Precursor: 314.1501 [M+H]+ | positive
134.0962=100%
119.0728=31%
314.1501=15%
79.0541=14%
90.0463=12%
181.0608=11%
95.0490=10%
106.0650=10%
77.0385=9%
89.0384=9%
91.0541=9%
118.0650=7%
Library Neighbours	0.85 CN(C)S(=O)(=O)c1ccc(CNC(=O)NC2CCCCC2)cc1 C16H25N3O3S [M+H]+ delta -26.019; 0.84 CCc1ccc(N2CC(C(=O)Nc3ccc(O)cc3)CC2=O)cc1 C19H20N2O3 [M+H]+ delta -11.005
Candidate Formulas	C8H21FN7O3P (+0.2 ppm), C17H19N3O3 (+0.6 ppm), C14H23ClF3NO (+2.5 ppm); 18 CHNOPSFCl formulas within 5 ppm
Formula	C17H19N3O3
Diagnostic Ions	91.0541 = benzyl/tropylium, 77.0385 = phenyl
Smiles	CCc1ccc(N2CC(C(=O)Nc3cc(C)on3)CC2=O)cc1
Name	1-(4-ethylphenyl)-N-(5-methyl-1,2-oxazol-3-yl)-5-oxopyrrolidine-3-carboxamide
Instrument	Orbitrap ID-X, MSn scans merged into one pseudo-MS2
Collision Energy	stepped or merged NCE 15/20/40/60
